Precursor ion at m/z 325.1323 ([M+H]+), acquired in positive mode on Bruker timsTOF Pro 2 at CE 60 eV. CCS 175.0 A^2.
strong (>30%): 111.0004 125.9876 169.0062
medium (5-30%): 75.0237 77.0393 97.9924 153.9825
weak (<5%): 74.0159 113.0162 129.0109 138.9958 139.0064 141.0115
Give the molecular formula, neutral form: C16H21ClN2O3. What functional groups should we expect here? amide; methoxy; tertiary amine; benzene ring; piperazine; aryl chloride. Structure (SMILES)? C(=O)(c1cc(Cl)ccc1OC)N1CCN(C2CCOC2)CC1.
